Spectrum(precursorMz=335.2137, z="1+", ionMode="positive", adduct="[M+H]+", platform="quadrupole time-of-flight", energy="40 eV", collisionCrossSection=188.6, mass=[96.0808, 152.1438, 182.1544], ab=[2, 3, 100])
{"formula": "C19H27FN2O2", "precursor_ion": "C19H28FN2O2+", "fragments": "182.1544 C11H20NO+, 152.1438 C10H18N+", "rdbe": "7", "smiles": "C1CC(C2CCN(CCC(=O)Nc3ccccc3F)CC2)CCO1"}
